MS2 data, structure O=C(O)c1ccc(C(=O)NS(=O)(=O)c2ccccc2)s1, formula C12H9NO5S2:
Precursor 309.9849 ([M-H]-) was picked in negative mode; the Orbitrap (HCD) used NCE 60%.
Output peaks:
[156.0118 3 = C6H6NO2S-; 126.9853 60 = C5H3O2S-; 92.9976 4; 82.9955 100 = C4H3S-; 56.9799 22]
